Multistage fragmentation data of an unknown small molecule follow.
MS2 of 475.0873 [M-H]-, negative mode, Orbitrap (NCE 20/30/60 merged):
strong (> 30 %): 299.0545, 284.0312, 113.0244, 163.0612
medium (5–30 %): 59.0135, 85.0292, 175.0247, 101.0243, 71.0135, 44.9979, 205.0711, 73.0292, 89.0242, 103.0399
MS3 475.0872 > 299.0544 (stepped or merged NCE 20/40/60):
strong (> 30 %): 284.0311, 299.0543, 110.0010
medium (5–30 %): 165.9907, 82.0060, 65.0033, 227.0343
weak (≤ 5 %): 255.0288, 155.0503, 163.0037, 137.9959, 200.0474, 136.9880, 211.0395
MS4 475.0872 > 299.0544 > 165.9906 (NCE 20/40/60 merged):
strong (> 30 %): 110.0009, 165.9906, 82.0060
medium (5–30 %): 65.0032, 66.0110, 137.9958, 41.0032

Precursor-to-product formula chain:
C22H19O12- -(C6H8O6)-> C16H11O6-
Formula	C22H20O12
Smiles	COc1c(OC2OC(C(=O)O)C(O)C(O)C2O)cc2oc(-c3ccc(O)cc3)cc(=O)c2c1O
Name	6-O-Methylscutellarin
